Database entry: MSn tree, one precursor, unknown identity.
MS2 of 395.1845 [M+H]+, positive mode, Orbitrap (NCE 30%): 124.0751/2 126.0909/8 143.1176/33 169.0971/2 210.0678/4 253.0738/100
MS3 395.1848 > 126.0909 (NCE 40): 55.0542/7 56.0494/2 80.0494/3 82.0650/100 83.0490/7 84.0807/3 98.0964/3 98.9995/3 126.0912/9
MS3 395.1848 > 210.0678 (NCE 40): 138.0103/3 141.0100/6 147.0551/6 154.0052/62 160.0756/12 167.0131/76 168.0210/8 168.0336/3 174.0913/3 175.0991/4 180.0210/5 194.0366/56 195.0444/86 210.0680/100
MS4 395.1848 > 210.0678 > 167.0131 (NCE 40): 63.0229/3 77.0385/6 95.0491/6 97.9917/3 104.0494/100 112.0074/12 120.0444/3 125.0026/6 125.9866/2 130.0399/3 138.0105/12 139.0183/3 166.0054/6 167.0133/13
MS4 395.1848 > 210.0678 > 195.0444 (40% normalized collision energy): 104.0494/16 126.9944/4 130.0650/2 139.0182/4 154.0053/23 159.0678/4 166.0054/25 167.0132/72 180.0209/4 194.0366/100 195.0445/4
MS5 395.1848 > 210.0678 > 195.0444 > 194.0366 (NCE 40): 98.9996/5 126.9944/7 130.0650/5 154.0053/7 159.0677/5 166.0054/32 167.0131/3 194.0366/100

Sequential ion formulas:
C19H28ClN4O3+ -(C12H16ClN3O2)-> C7H12NO+
C19H28ClN4O3+ -(C8H15N3O2)-> C11H13ClNO+ -(C3H7)-> C8H6ClNO+
C19H28ClN4O3+ -(C8H15N3O2)-> C11H13ClNO+ -(CH3)-> C10H10ClNO+ -(H)-> C10H9ClNO+
{"formula": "C19H27ClN4O3", "smiles": "COc1ccc(Cl)cc1N1CCC(NC(=O)N2CCC(CC(N)=O)CC2)C1"}
